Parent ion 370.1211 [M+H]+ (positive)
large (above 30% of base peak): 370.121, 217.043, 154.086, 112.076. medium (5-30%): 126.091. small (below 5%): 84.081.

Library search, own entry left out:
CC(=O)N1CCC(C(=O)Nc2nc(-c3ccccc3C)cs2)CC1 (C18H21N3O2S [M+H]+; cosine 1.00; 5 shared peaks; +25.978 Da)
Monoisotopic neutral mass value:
369.1147
Chemical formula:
C19H19N3O3S
Report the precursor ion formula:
C19H20N3O3S+
Which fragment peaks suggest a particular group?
84.081 = tetrahydropyridinium (piperidine type)
Moieties:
amide; benzene ring; piperidine; furan; thiazole
Suggested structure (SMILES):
CC(=O)N1CCC(C(=O)Nc2nc(-c3cc4ccccc4o3)cs2)CC1
MS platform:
Orbitrap ID-X
Which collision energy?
20% (normalized)
